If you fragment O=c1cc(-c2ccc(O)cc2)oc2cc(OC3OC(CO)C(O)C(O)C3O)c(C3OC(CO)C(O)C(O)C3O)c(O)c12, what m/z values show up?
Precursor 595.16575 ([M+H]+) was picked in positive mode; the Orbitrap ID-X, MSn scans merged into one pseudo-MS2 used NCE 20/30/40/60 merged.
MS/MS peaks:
165.01816 ... 68
283.06016 ... 100 (C16H11O5+)
309.07575 ... 32 (C18H13O5+)
313.07054 ... 83 (C17H13O6+)
337.07039 ... 57 (C19H13O6+)
367.08061 ... 44 (C20H15O7+)
397.09138 ... 36 (C21H17O8+)
415.10175 ... 66 (C21H19O9+)
